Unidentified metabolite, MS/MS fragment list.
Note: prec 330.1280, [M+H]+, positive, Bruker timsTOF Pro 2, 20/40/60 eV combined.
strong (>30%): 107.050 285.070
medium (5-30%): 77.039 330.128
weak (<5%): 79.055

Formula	C17H19N3O2S
Smiles	CN(C)CCN(Cc1cccc(O)c1)C(=O)c1cc(C#N)cs1
